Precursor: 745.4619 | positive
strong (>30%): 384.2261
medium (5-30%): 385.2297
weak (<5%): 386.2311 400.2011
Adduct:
[2M+Na]+
Deduce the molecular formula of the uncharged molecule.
C20H31N3O3
Report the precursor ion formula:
C40H62N6NaO6+
MS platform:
Bruker timsTOF Pro 2
Energy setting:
20 eV
CCS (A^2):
271.1
